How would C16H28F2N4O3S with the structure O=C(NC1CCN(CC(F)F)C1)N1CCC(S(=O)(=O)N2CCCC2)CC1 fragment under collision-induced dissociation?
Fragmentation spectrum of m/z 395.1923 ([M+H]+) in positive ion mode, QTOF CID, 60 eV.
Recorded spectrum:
134.0779 (1.00) = C6H10F2N+
92.0313 (0.29) = C3H4F2N+
149.0525 (0.27) = C5H7F2N2O+
177.0840 (0.24) = C7H11F2N2O+
98.0606 (0.23) = C5H8NO+
132.0624 (0.21) = C6H8F2N+
72.0816 (0.11) = C4H10N+
84.0814 (0.09) = C5H10N+
134.0272 (0.05) = C4H8NO2S+
118.0328 (0.04) = C4H8NOS+
65.0205 (0.03) = C2H3F2+
148.0433 (0.03) = C5H10NO2S+
70.0658 (0.03) = C4H8N+
129.0466 (0.02)
82.0658 (0.02) = C5H8N+
114.0718 (0.02) = C6H9FN+
